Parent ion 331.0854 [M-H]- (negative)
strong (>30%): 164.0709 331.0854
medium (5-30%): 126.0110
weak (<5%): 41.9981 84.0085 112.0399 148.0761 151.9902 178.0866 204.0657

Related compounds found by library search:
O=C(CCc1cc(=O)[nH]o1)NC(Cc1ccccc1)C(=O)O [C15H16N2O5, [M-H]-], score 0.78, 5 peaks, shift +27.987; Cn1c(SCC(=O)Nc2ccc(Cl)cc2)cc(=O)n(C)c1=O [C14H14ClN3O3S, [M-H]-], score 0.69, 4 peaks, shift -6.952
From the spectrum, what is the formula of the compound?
C17H17ClN2O3
Parent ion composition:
C17H16ClN2O3-
Single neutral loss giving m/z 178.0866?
C7H4ClNO
Which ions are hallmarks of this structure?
41.9981 = cyanate
Output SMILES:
O=C(CN1C(=O)C2C3CCC(C3)C2C1=O)Nc1cccc(Cl)c1
Instrument:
Orbitrap ID-X
Collision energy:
stepped or merged NCE 20/60
